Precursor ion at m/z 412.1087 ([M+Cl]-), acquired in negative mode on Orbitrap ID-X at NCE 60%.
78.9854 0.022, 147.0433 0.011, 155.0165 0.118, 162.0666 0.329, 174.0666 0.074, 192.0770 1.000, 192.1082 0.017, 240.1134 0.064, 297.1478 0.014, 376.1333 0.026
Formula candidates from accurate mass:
C13H24ClN7O2S (-2.0 ppm), C16H22F3N3O2S (+2.2 ppm), C18H23N3O4S (-4.3 ppm), C16H17F2N7O2 (-5.0 ppm); 47 CHNOPSFCl formulas within 5 ppm
MolecularFormula:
C18H23N3O4S
Fragment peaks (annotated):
240.1134 C14H14N3O-; 192.0770 C9H10N3O2-; 174.0666 C9H8N3O-; 162.0666 C8H8N3O-; 155.0165 C7H7O2S-
What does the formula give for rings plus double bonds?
9
Assigned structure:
O=C(Nc1cc(C2CCOCC2)[nH]n1)c1cc(S(C)(=O)=O)ccc1CC
